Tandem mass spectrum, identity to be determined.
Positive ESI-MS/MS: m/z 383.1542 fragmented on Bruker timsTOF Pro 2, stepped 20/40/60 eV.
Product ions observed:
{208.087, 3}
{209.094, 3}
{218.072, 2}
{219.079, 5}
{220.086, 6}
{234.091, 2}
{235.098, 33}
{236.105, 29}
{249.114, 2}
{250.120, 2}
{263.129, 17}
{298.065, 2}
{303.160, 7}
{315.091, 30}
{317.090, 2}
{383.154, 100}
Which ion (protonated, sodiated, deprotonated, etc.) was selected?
[M+H]+
What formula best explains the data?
C20H22N4O2S
Which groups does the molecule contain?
aniline nitrogen; benzene ring; pyrimidine
Best-matching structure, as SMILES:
N(c1cccc(Nc2ncnc3ccc(S(C)(=O)=O)cc23)c1)C1CCCC1
